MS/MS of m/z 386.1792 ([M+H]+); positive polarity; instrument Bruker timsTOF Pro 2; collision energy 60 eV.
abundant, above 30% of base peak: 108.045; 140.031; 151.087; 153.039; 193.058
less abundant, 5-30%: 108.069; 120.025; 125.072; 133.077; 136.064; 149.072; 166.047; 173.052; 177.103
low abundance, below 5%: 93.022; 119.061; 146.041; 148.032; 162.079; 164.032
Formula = C20H21F2N5O
Rdbe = 12
Smiles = COc1ccnc(N2CCN(Cc3ccn(-c4c(F)cccc4F)n3)CC2)c1
Name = 1-{[1-(2,6-difluorophenyl)-1H-pyrazol-3-yl]methyl}-4-(4-methoxypyridin-2-yl)piperazine
